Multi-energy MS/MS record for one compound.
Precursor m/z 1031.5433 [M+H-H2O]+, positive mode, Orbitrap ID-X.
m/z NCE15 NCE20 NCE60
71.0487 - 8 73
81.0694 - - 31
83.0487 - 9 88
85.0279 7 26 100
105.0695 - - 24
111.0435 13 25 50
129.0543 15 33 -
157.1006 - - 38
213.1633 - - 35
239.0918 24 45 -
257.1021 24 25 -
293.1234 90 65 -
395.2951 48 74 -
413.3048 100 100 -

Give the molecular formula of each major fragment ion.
293.1234 C12H21O8+, 129.0543 C6H9O3+, 111.0435 C6H7O2+, 85.0279 C4H5O2+, 83.0487 C5H7O+, 71.0487 C4H7O+
Formula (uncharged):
C51H84O22
Q: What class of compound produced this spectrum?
Steroids and steroid derivatives
Which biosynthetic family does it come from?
Terpenoids; Steroids
Annotation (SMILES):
COC1(CCC(C)COC2OC(CO)C(O)C(O)C2O)OC2CC3C4CC=C5CC(OC6OC(CO)C(OC7OC(CO)C(O)C7O)C(OC7OC(C)C(O)C(O)C7O)C6O)CCC5(C)C4CCC3(C)C2C1C
